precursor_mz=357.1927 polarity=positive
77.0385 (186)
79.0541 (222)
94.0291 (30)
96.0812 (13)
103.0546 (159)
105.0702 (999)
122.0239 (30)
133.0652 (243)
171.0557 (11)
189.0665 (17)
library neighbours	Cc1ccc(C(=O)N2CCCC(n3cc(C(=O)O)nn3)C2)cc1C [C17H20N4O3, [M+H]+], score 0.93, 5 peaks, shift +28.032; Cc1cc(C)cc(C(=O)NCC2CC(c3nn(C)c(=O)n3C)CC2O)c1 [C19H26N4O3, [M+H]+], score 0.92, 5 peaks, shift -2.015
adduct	[M+H]+
candidate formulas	C19H24N4O3 (+1.6 ppm), C11H28N6O5S (+3.5 ppm), C14H30FN2O5P (-6.2 ppm); 52 CHNOPSFCl formulas within 10 ppm
formula	C19H24N4O3
fragments	133.0652 C9H9O+; 105.0702 C8H9+; 103.0546 C8H7+; 79.0541 C6H7+; 77.0385 C6H5+
smiles	Cc1noc(CN2CCCCC(NC(=O)c3cccc(C)c3C)C2=O)n1
instrument	Bruker timsTOF Pro 2
collision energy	60 eV
ccs	185.2
